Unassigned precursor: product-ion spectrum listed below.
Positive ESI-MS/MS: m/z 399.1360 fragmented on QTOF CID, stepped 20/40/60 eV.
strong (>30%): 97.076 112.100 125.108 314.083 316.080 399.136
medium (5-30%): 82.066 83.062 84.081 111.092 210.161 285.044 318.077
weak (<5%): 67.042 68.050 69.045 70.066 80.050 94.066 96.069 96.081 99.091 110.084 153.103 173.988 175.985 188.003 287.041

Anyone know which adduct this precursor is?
[M+H]+
What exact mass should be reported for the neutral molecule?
398.1276
Give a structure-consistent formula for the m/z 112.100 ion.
C6H12N2+
Give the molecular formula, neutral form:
C18H24Cl2N4O2
Functional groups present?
amide, tertiary amine, benzene ring, piperazine, aryl chloride
Structural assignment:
CC(C(=O)NC1CC1)N1CCN(CC(=O)Nc2ccc(Cl)cc2Cl)CC1
